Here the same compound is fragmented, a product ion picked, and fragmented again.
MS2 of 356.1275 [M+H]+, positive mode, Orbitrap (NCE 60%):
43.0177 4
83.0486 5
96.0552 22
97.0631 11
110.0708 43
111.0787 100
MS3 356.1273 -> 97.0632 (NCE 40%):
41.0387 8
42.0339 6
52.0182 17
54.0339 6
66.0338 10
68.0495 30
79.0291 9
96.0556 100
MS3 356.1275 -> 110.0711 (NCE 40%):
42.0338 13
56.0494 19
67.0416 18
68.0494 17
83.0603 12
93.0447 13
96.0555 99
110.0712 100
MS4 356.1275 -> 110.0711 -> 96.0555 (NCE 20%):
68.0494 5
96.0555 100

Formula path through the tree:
C15H22N3O5S+ -(C10H14O5S)-> C5H8N3+ -(CH2)-> C4H6N3+
{"formula": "C15H21N3O5S", "smiles": "CCCC(C)c1cc(NS(=O)(=O)c2cc(C(=O)OC)oc2C)n[nH]1"}
